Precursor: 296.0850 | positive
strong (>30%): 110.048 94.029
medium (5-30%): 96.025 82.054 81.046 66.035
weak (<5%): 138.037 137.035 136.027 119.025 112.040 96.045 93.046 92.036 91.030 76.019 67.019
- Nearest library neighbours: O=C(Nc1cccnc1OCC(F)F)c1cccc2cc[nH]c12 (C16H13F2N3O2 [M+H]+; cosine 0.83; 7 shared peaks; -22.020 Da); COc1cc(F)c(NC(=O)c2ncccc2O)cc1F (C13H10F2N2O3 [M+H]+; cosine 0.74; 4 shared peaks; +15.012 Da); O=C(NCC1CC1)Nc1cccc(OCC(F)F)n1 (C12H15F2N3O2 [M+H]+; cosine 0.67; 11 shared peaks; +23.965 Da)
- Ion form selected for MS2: [M+H]+
- Determine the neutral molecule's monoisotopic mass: 295.0768
- Suggest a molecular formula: C13H11F2N3O3
- Main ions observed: 136.027 C6H4N2O2+; 82.054 C4H6N2+
- The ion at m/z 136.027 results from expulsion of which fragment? C7H8F2NO
- Title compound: N-[2-(2,2-difluoroethoxy)pyridin-3-yl]-3-hydroxypyridine-2-carboxamide
- Assigned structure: O=C(Nc1cccnc1OCC(F)F)c1ncccc1O
- Instrument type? Bruker timsTOF Pro 2
- CE: 60 eV
- CCS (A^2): 162.6
